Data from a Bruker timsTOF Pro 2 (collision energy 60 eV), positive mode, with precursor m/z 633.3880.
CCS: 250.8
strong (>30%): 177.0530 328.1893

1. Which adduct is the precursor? [2M+Na]+
2. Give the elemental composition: C18H27NO3
3. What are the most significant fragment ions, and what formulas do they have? 328.1893 C18H27NNaO3+, 177.0530 C8H10NaO3+
4. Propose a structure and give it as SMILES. O=C(O)CC1(CC(=O)N2CCCC3(CC=CCC3)C2)CCC1
